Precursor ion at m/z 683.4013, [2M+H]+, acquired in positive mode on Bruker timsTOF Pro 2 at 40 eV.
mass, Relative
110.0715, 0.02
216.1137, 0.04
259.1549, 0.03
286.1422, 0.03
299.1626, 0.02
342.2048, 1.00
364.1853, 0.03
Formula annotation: C17H23N7O. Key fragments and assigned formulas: 342.2048 C17H24N7O+, 286.1422 C13H16N7O+, 216.1137 C12H14N3O+. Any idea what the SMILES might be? CCC(C)n1ncc2c(C(=O)NC(C)c3nncn3C)cc(C)nc21.
